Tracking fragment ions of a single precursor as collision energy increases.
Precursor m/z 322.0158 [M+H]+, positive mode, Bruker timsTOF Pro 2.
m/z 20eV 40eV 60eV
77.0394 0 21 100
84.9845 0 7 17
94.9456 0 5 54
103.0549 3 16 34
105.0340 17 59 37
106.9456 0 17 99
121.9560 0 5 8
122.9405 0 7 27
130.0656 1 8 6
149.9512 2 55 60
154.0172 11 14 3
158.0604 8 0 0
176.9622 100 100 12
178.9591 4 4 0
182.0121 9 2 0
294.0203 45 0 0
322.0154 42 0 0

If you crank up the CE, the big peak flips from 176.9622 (C5H3Cl2N2O+) to 77.0394 (C6H5+).
{"fragments": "294.0203 C13H10Cl2N3O+, 176.9622 C5H3Cl2N2O+, 77.0394 C6H5+", "formula": "C14H9Cl2N3O2", "smiles": "O=c1c(Cl)c(Cl)cnn1Cc1cc(-c2ccccc2)on1", "name": "4,5-dichloro-2-[(5-phenyl-1,2-oxazol-3-yl)methyl]-2,3-dihydropyridazin-3-one"}
